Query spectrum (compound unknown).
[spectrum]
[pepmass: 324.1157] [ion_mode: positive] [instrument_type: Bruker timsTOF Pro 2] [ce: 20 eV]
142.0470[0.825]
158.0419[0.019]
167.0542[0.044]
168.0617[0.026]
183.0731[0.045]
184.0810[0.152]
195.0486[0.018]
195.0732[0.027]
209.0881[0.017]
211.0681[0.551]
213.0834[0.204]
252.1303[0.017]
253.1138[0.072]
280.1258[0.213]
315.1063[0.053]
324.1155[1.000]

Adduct [M+H]+ -> M = 324.1157 - 1.0073 = 323.1084 Da
Accurate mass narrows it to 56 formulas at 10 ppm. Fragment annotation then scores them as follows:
C15H15F2N3O3 +0.9 ppm, 98%
C10H13N9O4 -1.9 ppm, 98%
C11H22N3O4PS +4.8 ppm, 98%
C15H15F2N3O3 and C10H13N9O4 explain the fragments about equally well. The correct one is C15H15F2N3O3 (+0.9 ppm, RDBE 9).
Main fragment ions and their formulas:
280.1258 C14H16F2N3O+, loss of CO2
167.0542 C9H7F2N+, loss of C6H9N2O3
142.0470 C7H6F2N+, loss of C8H10N2O3
Fragment-to-structure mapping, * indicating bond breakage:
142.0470 *CN(*)c1c(F)cccc1F
Answer: C15H15F2N3O3, n1(C2CCN(c3c(F)cccc3F)C2=O)nc(CCC)oc1=O
